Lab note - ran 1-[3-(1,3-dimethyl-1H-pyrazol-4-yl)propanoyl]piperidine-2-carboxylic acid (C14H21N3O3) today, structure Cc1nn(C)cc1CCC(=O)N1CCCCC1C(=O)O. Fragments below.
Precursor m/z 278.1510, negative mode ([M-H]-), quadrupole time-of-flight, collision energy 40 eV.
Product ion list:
     mass       int       ion
  128.071      1000 C6H10NO2-
  149.070        79  C8H9N2O-
   80.051        58    C5H6N-
   95.061        35   C5H7N2-
